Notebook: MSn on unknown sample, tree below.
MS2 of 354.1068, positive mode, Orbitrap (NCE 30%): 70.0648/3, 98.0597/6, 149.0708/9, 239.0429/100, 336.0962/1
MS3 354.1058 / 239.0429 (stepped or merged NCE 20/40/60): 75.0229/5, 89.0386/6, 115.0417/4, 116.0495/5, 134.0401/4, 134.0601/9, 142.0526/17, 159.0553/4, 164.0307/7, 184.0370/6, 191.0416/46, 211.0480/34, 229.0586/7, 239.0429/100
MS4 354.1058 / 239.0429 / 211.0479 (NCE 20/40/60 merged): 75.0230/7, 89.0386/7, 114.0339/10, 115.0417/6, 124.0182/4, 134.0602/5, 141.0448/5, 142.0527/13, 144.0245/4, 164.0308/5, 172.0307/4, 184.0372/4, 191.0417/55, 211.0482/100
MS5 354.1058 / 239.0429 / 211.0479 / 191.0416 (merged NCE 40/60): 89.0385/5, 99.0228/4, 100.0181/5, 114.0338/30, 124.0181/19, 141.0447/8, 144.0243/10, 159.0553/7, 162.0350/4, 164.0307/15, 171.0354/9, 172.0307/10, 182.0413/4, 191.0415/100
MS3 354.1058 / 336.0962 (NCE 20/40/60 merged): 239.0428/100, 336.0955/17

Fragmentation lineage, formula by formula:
C16H15F3N3O3+, minus C5H9NO2 gives C11H6F3N2O+, minus CO gives C10H6F3N2+, minus FH gives C10H5F2N2+
C16H15F3N3O3+, minus H2O gives C16H13F3N3O2+
Adduct	[M+H]+
Formula	C16H14F3N3O3
Smiles	FC(F)(F)c1ccn(-c2cccc(C(=O)N3CCC(C(=O)O)C3)c2)n1
